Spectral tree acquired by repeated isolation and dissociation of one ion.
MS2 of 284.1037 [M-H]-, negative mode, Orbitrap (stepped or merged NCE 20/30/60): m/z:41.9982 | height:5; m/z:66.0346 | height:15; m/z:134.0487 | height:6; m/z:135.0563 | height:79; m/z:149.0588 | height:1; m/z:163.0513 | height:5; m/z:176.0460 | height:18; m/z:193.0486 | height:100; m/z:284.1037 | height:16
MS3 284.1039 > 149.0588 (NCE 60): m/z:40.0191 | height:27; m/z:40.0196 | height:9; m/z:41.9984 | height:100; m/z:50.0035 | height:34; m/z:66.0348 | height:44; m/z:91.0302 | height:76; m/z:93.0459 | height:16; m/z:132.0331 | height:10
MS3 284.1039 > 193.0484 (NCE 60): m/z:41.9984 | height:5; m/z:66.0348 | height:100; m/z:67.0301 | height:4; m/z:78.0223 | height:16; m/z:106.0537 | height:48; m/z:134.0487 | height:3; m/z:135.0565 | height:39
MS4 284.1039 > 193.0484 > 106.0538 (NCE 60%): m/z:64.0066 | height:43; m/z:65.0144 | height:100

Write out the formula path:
C15H14N3O3- -(C8H7O2)-> C7H7N3O-
C15H14N3O3- -(C7H7)-> C8H7N3O3- -(C2HNO3)-> C6H6N2-
Chemical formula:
C15H15N3O3
Candidate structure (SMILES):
O=C(NOCc1ccccc1)c1cnc(C2CC2)[nH]c1=O
Exam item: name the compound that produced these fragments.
N-(benzyloxy)-2-cyclopropyl-6-oxo-1,6-dihydropyrimidine-5-carboxamide
